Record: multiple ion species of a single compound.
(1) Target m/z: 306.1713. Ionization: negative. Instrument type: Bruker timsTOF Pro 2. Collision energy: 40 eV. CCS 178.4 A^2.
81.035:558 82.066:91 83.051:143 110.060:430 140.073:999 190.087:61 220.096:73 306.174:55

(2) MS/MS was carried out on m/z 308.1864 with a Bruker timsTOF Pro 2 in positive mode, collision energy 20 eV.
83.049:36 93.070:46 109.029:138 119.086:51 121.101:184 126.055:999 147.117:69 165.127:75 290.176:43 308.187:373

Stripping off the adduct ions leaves 307.1786 from 306.1713 as [M-H]-; 307.1791 from 308.1864 as [M+H]+.
formula	C17H25NO4
fragments	from the [M+H]+ precursor, 165.127 C11H17O+; 147.117 C11H15+; 126.055 C6H8NO2+; 121.101 C9H13+; 109.029 C6H5O2+
smiles	Cc1ccc(C(=O)NC(C2CCOCC2)C2(CO)CCC2)o1
